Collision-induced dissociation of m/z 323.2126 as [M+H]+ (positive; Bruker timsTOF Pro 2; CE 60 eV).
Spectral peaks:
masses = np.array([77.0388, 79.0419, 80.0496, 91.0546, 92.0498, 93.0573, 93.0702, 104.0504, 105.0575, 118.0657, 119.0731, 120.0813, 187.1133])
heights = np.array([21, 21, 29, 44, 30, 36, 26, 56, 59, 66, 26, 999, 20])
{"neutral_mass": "322.2045", "fragments": "120.0813 C8H10N+, 118.0657 C8H8N+, 105.0575 C7H7N+, 104.0504 C7H6N+, 93.0573 C6H7N+, 91.0546 C7H7+", "diagnostic_ions": "91.0546 = benzyl/tropylium; 77.0388 = phenyl", "formula": "C21H26N2O", "groups": "amide, benzene ring, pyridine", "smiles": "CC(CNC(=O)c1ccc(C2CCCCC2)cc1)c1ccncc1"}
